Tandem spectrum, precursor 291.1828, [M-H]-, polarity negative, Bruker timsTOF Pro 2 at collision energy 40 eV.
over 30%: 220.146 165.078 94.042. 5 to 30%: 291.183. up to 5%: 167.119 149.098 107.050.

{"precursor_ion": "C15H23N4O2-", "fragments": "220.146 C12H18N3O-; 165.078 C7H9N4O-; 94.042 C4H4N3-", "formula": "C15H24N4O2", "groups": "amide; aniline nitrogen", "smiles": "CCNC(=O)c1ccc(NCC2CCOC2C(C)C)nn1", "name": "N-ethyl-6-({[(2R,3R)-2-(propan-2-yl)oxolan-3-yl]methyl}amino)pyridazine-3-carboxamide"}
